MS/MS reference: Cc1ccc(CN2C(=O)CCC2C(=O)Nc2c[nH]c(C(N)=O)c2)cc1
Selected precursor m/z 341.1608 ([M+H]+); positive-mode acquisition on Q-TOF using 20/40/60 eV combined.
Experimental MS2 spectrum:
MAJOR [30-100%] at m/z 105.0706 [C8H9+]; 324.1335 [C18H18N3O3+].
MODERATE [5-30%] at m/z 232.0720 [C11H10N3O3+]; 213.1028 [C13H13N2O+]; 341.1611 [C18H21N4O3+]; 298.1561 [C17H20N3O2+]; 103.0542 [C8H7+]; 79.0551 [C6H7+].
MINOR [0-5%] at m/z 241.0984; 204.0780 [C10H10N3O2+]; 187.0505 [C10H7N2O2+]; 249.0981 [C11H13N4O3+].
